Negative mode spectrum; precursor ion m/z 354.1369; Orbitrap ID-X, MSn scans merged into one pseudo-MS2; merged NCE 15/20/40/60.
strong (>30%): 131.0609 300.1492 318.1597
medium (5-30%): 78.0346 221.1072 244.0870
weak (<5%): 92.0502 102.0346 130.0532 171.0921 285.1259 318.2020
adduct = [M+Cl]-
neutral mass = 319.1685
precursor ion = C20H21ClN3O-
neutral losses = ClH (hydrogen chloride) to 318.1597
formula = C20H21N3O
rdbe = 12
smiles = CC1(C)CC(=O)C2=C(C1)Nc1ccccc1NC2c1ccccn1
